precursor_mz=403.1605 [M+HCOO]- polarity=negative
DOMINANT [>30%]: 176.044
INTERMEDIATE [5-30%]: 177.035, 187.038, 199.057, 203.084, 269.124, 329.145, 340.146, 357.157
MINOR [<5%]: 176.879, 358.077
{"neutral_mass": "358.1617", "candidate_formulas": "C12H27ClN4O6 (+1.1 ppm), C16H21F3N4O2 (+1.8 ppm), C15H27N4O2PS (+8.6 ppm); 71 CHNOPSFCl formulas within 10 ppm", "formula": "C16H21F3N4O2", "smiles": "Cc1cc(C(F)(F)F)nc(N2CCC(C3OCCC3C(N)=O)CC2)n1", "name": "(2R,3S)-2-{1-[4-methyl-6-(trifluoromethyl)pyrimidin-2-yl]piperidin-4-yl}oxolane-3-carboxamide", "instrument": "Bruker timsTOF Pro 2", "collision_energy": "40 eV", "ccs": "207.4"}
